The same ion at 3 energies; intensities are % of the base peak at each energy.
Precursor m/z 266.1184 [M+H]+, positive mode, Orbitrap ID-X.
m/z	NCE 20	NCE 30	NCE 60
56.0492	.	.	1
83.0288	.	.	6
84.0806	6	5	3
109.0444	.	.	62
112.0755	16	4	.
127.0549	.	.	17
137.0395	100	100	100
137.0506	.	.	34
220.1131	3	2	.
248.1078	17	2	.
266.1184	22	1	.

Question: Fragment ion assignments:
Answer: 248.1078 C14H15FNO2+, 137.0395 C8H6FO+, 112.0755 C6H10NO+, 109.0444 C7H6F+
Question: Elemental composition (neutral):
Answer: C14H16FNO3
Question: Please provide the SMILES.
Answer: Cc1cc(C(=O)N2CCCC(C(=O)O)C2)ccc1F
